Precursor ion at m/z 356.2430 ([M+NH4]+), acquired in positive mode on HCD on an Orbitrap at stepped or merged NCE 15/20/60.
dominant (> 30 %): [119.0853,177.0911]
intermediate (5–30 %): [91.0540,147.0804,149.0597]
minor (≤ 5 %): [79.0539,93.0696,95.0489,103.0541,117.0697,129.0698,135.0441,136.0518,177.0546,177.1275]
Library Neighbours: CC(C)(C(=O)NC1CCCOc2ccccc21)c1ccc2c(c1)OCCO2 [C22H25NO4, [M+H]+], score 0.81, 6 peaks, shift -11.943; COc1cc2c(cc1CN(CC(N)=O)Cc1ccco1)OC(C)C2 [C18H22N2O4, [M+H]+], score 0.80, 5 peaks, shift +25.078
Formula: C19H30O5
Fragments: 177.0911 C11H13O2+, 149.0597 C9H9O2+, 147.0804 C10H11O+, 119.0853 C9H11+, 91.0540 C7H7+
Groups: benzene ring
Smiles: CCCCOCCOCCOCc1cc2c(cc1CCC)OCO2
Name: Piperonyl butoxide
